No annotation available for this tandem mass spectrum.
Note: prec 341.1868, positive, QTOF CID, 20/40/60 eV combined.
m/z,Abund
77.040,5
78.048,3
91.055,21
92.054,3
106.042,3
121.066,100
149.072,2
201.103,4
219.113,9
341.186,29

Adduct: [M+H]+
Formula: C20H24N2O3
Smiles: COc1cccc(CN(CC2CCCO2)C(=O)c2ccc(C)cn2)c1
